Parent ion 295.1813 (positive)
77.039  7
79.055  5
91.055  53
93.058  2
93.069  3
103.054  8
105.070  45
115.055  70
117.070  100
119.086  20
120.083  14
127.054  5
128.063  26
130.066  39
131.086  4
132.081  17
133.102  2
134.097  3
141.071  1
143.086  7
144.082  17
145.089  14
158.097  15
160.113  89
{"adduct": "[M+H]+", "neutral_mass": "294.1732", "candidate_formulas": "C19H22N2O (+2.8 ppm), C9H23FN8S (-3.5 ppm), C18H27ClO (-3.5 ppm), C11H26N4O3S (+5.0 ppm), C16H26N2OS (-8.7 ppm); 14 CHNOPSFCl formulas within 10 ppm", "formula": "C19H22N2O", "diagnostic_ions": "91.055 = benzyl/tropylium", "smiles": "Cc1ccc(NC(=O)C(C)N2CCc3ccccc3C2)cc1", "instrument": "Bruker timsTOF Pro 2", "collision_energy": "60 eV", "ccs": "177.0"}
